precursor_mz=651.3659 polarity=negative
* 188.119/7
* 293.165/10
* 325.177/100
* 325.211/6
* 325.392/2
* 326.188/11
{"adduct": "[2M-H]-", "formula": "C17H22N6O", "fragments": "325.177 C17H21N6O-; 188.119 C11H14N3-", "groups": "alcohol; pyrrolidine; pyrimidine", "smiles": "OCc1ccnc(N2CC(c3nc(C4CC4)n[nH]3)C(C3CC3)C2)n1", "instrument": "Bruker timsTOF Pro 2", "collision_energy": "stepped 20/40/60 eV", "ccs": "265.6"}
